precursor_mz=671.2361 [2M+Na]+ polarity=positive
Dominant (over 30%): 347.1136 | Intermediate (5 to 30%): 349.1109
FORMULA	C16H21ClN2O3
INSTRUMENT	Bruker timsTOF Pro 2
COLLISION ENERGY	20/40/60 eV combined
CCS	247.9
